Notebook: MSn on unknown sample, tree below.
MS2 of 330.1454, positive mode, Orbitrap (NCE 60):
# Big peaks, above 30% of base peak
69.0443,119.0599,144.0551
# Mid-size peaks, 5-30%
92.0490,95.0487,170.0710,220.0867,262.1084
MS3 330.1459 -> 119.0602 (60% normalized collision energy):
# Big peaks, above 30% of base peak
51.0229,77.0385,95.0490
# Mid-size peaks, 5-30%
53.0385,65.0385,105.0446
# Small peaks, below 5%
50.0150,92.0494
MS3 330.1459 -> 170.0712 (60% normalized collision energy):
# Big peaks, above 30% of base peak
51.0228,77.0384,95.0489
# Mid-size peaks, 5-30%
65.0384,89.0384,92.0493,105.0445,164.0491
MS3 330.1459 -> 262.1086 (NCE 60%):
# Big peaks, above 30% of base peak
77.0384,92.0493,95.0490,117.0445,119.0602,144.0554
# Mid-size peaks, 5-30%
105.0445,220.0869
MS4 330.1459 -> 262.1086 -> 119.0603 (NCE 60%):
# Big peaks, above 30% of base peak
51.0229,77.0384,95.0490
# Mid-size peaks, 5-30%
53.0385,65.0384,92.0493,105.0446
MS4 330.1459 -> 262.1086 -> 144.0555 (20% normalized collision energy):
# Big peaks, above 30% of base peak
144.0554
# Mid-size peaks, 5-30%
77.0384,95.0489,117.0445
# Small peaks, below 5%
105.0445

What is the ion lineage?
C18H16N7+ -(C3H4N2)-> C15H12N5+
{"adduct": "[M+H]+", "formula": "C18H15N7", "smiles": "c1ccc(Nc2nc(Nc3ccccc3)nc(-n3cccn3)n2)cc1"}
